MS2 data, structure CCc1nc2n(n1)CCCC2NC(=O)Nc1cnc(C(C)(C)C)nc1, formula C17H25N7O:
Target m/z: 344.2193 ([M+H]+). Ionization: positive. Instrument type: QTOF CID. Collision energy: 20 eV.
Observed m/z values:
{"peak_mz": [344.2197, 178.0978, 167.1295, 150.1028, 152.1184, 193.1094],
 "height": [100.0, 76.7, 68.7, 21.1, 5.4, 2.6],
 "ion": ["C17H26N7O+", "C9H12N3O+", "C8H15N4+", "C8H12N3+", "C8H14N3+", "C9H13N4O+"]}
